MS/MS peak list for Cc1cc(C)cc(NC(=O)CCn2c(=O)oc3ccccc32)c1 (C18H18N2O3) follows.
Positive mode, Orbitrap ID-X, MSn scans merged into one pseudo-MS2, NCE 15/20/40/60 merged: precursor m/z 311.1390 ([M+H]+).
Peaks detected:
51.0229 127
55.0178 612 C3H3O+
77.0385 133 C6H5+
95.0491 201
136.0394 63 C7H6NO2+
148.0392 708 C8H6NO2+
190.0497 999 C10H8NO3+
311.1388 99 C18H19N2O3+
